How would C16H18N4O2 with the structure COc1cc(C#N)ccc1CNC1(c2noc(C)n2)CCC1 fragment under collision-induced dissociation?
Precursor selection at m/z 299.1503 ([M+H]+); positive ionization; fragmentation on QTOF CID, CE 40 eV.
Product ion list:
|mz|Relative intensity %|
|---:|---:|
|89.0387|12|
|91.0542|3|
|116.0499|100|
|118.0656|7|
|144.0562|5|
|146.0607|57|
CCS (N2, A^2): 174.6
